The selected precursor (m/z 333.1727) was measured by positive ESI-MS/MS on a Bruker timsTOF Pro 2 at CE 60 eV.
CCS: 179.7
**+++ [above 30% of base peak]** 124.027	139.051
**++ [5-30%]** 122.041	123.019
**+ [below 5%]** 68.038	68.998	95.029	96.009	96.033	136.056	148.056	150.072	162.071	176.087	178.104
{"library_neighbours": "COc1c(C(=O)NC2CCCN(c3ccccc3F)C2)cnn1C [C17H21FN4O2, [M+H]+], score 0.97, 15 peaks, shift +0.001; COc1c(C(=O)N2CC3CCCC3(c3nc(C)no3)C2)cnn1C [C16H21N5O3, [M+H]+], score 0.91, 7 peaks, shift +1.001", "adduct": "[M+H]+", "neutral_mass": "332.1649", "candidate_formulas": "C18H25N2O2P (+0.2 ppm), C19H25ClN2O (-0.4 ppm), C17H21FN4O2 (+1.7 ppm), C13H26F2O7 (+2.3 ppm), C14H27F3O3S (+6.4 ppm); 42 CHNOPSFCl formulas within 10 ppm", "formula": "C17H21FN4O2", "fragments": "139.051 C6H7N2O2+; 124.027 C5H4N2O2+; 123.019 C5H3N2O2+; 122.041 C7H5FN+; 95.029 C6H4F+", "smiles": "N1(c2cccc(F)c2)CCCC(NC(=O)c2cnn(C)c2OC)C1"}
